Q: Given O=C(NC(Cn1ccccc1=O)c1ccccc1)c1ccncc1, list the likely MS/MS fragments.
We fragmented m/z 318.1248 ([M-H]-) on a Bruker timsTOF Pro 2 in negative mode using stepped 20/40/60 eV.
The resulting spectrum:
SMALL PEAKS, 0-5% | 78.0351
MID-SIZE PEAKS, 5-30% | 120.0452 318.1253
BIG PEAKS, 30-100% | 94.0303 223.0878
CCS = 177.2
